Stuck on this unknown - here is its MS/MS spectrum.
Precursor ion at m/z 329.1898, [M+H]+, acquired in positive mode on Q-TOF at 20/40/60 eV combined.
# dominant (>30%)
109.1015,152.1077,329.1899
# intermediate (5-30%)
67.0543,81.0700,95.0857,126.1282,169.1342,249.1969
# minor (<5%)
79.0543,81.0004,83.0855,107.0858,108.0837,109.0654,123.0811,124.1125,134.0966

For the [M+H]+ case the neutral comes to 329.1898 - 1.0073 = 328.1825 Da.
Accurate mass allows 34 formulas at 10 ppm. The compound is C16H28N2O3S (+1.4 ppm, 4 rings plus double bonds).
Fragments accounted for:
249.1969 C15H25N2O+, loss of CH4O2S
169.1342 C9H17N2O+, loss of C7H12O2S
152.1077 C9H14NO+, loss of C7H15NO2S
126.1282 C8H16N+, loss of C8H13NO3S
109.1015 C8H13+, loss of C8H16N2O3S
107.0858 C8H11+, loss of C8H18N2O3S
95.0857 C7H11+, loss of C9H18N2O3S
81.0700 C6H9+, loss of C10H20N2O3S
67.0543 C5H7+, loss of C11H22N2O3S
Fragment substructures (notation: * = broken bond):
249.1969 *C1CCCC(NC(=O)N2CC3CCCCC3C2)C1
169.1342 *NC(=O)N1CC2CCCCC2C1
152.1077 *C(=O)N1CC2CCCCC2C1
126.1282 *N1CC2CCCCC2C1
In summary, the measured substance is CS(=O)(=O)C1CCCC(NC(=O)N2CC3CCCCC3C2)C1, of composition C16H28N2O3S.
